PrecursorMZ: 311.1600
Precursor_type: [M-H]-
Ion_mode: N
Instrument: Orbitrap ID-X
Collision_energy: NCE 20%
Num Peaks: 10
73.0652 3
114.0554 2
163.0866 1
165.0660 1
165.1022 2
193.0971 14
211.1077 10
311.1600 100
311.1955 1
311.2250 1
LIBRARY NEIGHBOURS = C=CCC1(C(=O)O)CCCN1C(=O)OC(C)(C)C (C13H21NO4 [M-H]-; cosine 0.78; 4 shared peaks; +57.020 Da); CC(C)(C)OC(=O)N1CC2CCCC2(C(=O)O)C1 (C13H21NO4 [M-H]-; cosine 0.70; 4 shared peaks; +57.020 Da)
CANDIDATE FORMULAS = C18H29ClS (-1.8 ppm), C13H26F2N2O2S (-3.3 ppm), C15H24N2O5 (-4.0 ppm); 13 CHNOPSFCl formulas within 5 ppm
FORMULA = C15H24N2O5
FRAGMENTS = 211.1077 C10H15N2O3-, 193.0971 C10H13N2O2-
SMILES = CC(C)(C)OC(=O)N1CCCC1C(=O)N1CCCC1C(=O)O
NAME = Boc-Pro-Pro-OH
